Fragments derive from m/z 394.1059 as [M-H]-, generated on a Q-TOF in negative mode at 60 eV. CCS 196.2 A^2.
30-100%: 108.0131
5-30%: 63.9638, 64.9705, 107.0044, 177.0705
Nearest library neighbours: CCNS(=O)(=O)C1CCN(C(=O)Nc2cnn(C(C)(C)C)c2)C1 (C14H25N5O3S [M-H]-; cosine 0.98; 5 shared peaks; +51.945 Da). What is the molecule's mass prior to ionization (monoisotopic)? 395.1127. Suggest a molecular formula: C15H20F3N3O4S. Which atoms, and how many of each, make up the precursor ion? C15H19F3N3O4S-. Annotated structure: CCNS(=O)(=O)C1CCN(C(=O)NCc2ccc(OC(F)F)c(F)c2)C1.
